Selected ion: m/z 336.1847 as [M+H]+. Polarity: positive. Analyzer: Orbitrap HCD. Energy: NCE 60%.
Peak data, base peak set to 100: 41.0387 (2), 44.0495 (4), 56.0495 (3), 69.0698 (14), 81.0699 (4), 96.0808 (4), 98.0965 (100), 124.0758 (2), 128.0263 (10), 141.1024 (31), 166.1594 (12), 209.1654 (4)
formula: C18H26ClN3O
smiles: O=C(NCC1CCN(C2CCCC2)CC1)Nc1ccccc1Cl
